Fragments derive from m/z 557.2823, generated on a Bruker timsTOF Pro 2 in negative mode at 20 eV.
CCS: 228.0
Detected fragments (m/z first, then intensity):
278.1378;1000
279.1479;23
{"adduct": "[2M-H]-", "neutral_mass": "279.1446", "formula": "C13H20F3NO2", "precursor_ion": "C26H39F6N2O4-"}
